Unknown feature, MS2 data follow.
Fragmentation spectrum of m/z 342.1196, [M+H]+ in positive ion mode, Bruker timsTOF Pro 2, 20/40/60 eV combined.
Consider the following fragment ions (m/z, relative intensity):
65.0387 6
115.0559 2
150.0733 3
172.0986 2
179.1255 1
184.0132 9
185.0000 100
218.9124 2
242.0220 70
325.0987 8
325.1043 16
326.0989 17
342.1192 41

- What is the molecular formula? C15H20ClN3O4
- Propose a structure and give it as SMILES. COc1cc(C(=O)N2CCCC(N)C2)cc(Cl)c1OCC(N)=O
